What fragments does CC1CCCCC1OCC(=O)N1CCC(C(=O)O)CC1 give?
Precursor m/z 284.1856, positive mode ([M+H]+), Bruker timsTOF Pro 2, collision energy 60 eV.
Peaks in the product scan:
142.0871 283 / 130.0868 144 / 114.0923 29 / 112.0758 561 / 99.0443 145 / 96.0809 127 / 94.0649 151 / 84.0811 999 / 82.0656 450 / 80.0502 150 / 69.0329 21 / 68.0491 20
